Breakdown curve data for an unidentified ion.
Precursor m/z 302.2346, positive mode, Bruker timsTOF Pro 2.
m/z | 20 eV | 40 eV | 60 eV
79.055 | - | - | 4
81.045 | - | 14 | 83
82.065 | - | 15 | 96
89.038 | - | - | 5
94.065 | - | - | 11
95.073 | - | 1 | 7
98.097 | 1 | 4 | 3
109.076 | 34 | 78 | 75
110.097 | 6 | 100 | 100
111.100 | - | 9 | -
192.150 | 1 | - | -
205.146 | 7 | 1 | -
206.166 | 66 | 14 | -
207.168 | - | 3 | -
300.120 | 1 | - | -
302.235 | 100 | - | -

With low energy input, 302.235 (C17H28N5+) is the prominent product ion; with high energy input, 110.097 (C7H12N+) is.
adduct: [M+H]+
fragments: 206.166 C12H20N3+, 110.097 C7H12N+, 109.076 C6H9N2+, 94.065 C6H8N+, 82.065 C5H8N+, 81.045 C4H5N2+
formula: C17H27N5
smiles: c1(CN2CCCCC2Cn2nc(C)cc2C)nccn1CC
